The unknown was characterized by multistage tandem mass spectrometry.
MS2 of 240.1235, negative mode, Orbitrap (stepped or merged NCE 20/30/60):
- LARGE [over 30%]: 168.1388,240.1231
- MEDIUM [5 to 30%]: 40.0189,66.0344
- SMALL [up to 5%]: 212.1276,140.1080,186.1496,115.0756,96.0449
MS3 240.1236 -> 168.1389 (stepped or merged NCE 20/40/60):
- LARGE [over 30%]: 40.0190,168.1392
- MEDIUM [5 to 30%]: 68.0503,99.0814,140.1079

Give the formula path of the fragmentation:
C12H18NO4- -(C2O3)-> C10H18NO-
Adduct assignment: [M-H]-. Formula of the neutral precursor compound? C12H19NO4. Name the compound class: Amino acids, peptides, and analogues. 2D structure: CCC(C)(C)C(=O)C(=O)N1CCCC1C(=O)O.
